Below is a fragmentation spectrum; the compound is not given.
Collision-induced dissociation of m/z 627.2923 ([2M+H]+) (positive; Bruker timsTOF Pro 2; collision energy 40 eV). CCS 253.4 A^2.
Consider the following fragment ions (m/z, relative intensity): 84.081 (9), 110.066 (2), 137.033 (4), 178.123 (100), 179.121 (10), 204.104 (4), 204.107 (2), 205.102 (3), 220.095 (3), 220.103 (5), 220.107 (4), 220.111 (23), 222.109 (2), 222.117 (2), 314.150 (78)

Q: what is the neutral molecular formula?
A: C17H19N3O3
Q: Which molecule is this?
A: 5-(4-phenoxypiperidine-1-carbonyl)-1H-pyrrole-3-carboxamide
Q: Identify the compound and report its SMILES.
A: NC(=O)c1c[nH]c(C(=O)N2CCC(Oc3ccccc3)CC2)c1
